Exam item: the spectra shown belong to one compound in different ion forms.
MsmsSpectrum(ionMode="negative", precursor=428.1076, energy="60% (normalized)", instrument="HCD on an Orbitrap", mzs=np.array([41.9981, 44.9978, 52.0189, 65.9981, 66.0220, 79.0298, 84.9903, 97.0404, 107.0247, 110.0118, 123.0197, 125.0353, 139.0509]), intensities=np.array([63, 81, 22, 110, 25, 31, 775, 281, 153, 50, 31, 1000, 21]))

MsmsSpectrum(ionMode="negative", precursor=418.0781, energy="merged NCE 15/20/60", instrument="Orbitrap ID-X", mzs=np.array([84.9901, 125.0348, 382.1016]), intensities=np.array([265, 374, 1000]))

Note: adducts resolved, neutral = 383.1094 from 428.1076 as [M+HCOO]-, 383.1087 from 418.0781 as [M+Cl]-.
Question: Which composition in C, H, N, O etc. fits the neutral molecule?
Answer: C17H16F3N3O4
Question: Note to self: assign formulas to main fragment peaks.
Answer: from the [M+Cl]- precursor, 382.1016 C17H15F3N3O4-, 84.9901 CF3O-
Question: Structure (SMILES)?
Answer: COC(=O)c1cnn(CC(=O)NC2(c3ccc(OC(F)(F)F)cc3)CC2)c1
